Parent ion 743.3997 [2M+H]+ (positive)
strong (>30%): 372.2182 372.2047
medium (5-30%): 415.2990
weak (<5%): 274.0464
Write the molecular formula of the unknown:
C19H25N5O3
Which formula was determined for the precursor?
C38H51N10O6+
Label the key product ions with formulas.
372.2047 C19H26N5O3+
MS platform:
Bruker timsTOF Pro 2
Collision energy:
40 eV
CCS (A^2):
276.4
